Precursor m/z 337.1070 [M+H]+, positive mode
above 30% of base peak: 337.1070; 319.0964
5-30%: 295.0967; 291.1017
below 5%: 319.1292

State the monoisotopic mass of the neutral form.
336.0998
Possible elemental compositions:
C8H23Cl2N6O2P (0.0 ppm), C20H16O5 (-0.1 ppm), C15H17ClN4O3 (+2.4 ppm), C10H22F2N2O4S2 (+2.4 ppm), C14H22Cl2N2O3 (-3.0 ppm); 46 CHNOPSFCl formulas within 5 ppm
Chemical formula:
C20H16O5
Peak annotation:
319.0964 C20H15O4+; 295.0967 C18H15O4+; 291.1017 C19H15O3+
What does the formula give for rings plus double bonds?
13
Predicted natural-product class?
Polyketides; Polycyclic aromatic polyketides
Structure, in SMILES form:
COc1cccc2c1C(=O)c1ccc3c(c1C2=O)C(=O)CC(C)(O)C3
State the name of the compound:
8-O-methyltetrangomycin
Which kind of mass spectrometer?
Orbitrap ID-X
CE:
NCE 20%
